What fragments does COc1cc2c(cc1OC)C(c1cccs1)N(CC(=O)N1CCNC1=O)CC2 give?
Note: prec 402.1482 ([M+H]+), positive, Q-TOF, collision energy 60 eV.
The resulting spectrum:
87.055:199[C3H7N2O+] 97.011:780[C5H5S+] 99.056:999[C4H7N2O+] 127.051:872[C5H7N2O2+] 131.050:85[C9H7O+] 146.061:102 148.076:170[C9H10NO+] 160.076:170[C10H10NO+] 161.083:135[C10H11NO+] 175.076:70[C11H11O2+] 176.071:431[C10H10NO2+] 176.084:66 181.064:74 182.073:75 190.087:202[C11H12NO2+] 191.071:71 213.038:153[C13H9OS+] 228.061:71
